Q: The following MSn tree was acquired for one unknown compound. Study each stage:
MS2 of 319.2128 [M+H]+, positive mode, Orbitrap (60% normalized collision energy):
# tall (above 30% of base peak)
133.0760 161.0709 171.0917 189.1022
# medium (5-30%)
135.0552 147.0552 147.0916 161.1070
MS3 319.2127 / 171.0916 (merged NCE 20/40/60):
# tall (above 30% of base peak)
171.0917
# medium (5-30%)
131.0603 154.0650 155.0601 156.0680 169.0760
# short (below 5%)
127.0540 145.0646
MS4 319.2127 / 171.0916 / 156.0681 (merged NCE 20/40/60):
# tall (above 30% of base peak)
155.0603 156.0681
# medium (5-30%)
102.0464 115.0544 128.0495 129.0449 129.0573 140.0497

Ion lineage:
C17H27N4O2+, minus C6H16N2O2 gives C11H11N2+, minus CH3 gives C10H8N2+
FORMULA: C17H26N4O2
SMILES: O=C(c1cccnc1N1CCCCC1)N1CCN(CCO)CC1
NAME: 2-(4-{[2-(1-piperidinyl)-3-pyridinyl]carbonyl}-1-piperazinyl)ethanol
